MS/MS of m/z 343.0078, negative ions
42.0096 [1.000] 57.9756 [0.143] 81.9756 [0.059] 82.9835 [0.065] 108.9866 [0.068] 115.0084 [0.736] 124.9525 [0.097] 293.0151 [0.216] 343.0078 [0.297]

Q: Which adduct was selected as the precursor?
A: [M+Cl]-
Q: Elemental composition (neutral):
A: C8H8N10S2
Q: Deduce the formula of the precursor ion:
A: C8H8ClN10S2-
Q: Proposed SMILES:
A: Cn1nnnc1Sc1ccc(Sc2nnnn2C)nn1
Q: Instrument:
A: Orbitrap ID-X, MSn scans merged into one pseudo-MS2
Q: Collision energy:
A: merged NCE 15/20/40/60
